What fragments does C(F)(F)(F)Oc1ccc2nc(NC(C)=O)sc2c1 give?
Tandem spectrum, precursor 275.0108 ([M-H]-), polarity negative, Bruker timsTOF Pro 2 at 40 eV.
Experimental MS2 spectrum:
<5%: [162.9967 [C7H3N2OS-]	206.0151 [C9H6N2O2S-]	231.9909 [C8H3F3N2OS-]	135.9861]
5-30%: [84.9902 [CF3O-]	147.0023 [C7H3N2S-]	190.9918 [C8H3N2O2S-]]
>30%: [232.9998 [C8H4F3N2OS-]	164.0047 [C7H4N2OS-]]
